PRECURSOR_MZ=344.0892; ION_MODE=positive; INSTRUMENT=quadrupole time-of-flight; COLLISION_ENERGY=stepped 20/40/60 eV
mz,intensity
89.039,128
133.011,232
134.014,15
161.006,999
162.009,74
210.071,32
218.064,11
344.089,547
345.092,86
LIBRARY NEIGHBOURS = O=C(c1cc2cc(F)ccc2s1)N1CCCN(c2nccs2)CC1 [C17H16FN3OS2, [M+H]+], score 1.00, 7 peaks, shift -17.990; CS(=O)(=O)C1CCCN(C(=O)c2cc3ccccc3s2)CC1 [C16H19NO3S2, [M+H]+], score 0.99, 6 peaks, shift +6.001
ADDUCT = [M+H]+
FORMULA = C17H17N3OS2
FRAGMENTS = 210.071 C9H12N3OS+; 161.006 C9H5OS+; 133.011 C8H5S+
SMILES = O=C(c1cc2ccccc2s1)N1CCCN(c2nccs2)CC1
NAME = 1-(1-benzothiophene-2-carbonyl)-4-(1,3-thiazol-2-yl)-1,4-diazepane
